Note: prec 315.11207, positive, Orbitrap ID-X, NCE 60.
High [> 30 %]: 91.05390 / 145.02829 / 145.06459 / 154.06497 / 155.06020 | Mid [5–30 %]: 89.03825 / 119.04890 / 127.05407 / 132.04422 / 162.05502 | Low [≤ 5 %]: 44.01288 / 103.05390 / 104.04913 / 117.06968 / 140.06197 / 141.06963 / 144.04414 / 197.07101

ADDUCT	[M+H]+
PRECURSOR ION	C20H15N2O2+
FRAGMENTS	154.06497 C11H8N+, 145.02829 C9H5O2+, 127.05407 C10H7+, 119.04890 C8H7O+, 91.05390 C7H7+
FORMULA	C20H14N2O2
RDBE	15
SMILES	O=C(NN=Cc1cccc2ccccc12)c1cc2ccccc2o1
